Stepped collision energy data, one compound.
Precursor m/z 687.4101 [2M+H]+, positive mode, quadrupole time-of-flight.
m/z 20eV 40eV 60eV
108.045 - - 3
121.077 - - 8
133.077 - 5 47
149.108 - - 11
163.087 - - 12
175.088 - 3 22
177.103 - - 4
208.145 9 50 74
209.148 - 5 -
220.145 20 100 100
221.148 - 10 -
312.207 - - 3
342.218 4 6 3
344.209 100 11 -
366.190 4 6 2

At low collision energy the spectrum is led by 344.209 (C18H26N5O2+); at high energy, 220.145 (C12H18N3O+) takes over.
Main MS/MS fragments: 344.209 C18H26N5O2+, 220.145 C12H18N3O+, 208.145 C11H18N3O+, 175.088 C10H11N2O+, 163.087 C9H11N2O+, 149.108 C9H13N2+, 133.077 C8H9N2+. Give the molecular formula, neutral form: C18H25N5O2. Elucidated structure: c1c[nH]c(C(=O)NCC2CCC(=O)N(CC)C2c2cnn(C)c2)c1C. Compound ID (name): N-{[(2S,3R)-1-ethyl-2-(1-methyl-1H-pyrazol-4-yl)-6-oxopiperidin-3-yl]methyl}-3-methyl-1H-pyrrole-2-carboxamide.
